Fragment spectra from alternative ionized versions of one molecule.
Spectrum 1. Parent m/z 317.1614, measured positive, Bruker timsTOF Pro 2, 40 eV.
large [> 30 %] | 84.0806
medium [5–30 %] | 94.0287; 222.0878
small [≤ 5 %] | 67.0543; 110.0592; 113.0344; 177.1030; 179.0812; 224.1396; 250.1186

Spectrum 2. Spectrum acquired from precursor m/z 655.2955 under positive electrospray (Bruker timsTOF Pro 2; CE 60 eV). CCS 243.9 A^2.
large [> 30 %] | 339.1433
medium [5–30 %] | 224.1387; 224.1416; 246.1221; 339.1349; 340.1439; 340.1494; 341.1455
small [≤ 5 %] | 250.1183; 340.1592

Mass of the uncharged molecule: 316.1541 from 317.1614 as [M+H]+, 316.1531 from 655.2955 as [2M+Na]+.
formula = C16H20N4O3
fragments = from the [M+H]+ precursor, 224.1396 C11H18N3O2+; 222.0878 C10H12N3O3+; 94.0287 C5H4NO+; 84.0806 C5H10N+
smiles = O=C(c1ccc[nH]1)N1CCCC(n2cc(C(=O)OCC)cn2)C1
